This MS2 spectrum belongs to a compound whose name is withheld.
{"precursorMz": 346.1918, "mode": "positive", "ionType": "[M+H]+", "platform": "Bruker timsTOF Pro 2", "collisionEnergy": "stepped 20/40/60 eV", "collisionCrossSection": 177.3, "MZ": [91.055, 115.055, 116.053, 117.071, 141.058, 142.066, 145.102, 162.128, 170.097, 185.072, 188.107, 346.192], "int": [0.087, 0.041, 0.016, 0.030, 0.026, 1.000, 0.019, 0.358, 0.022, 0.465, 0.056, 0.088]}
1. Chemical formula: C22H23N3O
2. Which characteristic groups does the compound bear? urea, benzene ring, pyridine, pyrrolidine
3. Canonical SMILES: O=C(NCc1cccc2cccnc12)N1CCCC1Cc1ccccc1
